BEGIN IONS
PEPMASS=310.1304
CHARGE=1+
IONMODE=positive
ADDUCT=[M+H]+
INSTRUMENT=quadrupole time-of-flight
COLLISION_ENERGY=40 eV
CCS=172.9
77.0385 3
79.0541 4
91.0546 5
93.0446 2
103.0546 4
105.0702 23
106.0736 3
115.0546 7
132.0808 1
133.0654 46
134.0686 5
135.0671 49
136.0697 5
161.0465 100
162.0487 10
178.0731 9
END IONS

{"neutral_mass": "309.1226", "fragments": "161.0465 C7H5N4O+; 135.0671 C6H7N4+; 133.0654 C9H9O+", "formula": "C16H15N5O2", "rdbe": "12", "smiles": "N(C(=O)Nc1nc2ccccn2n1)C1c2ccccc2CC1O", "name": "3-[(1S,2R)-2-hydroxy-2,3-dihydro-1H-inden-1-yl]-1-{[1,2,4]triazolo[1,5-a]pyridin-2-yl}urea"}
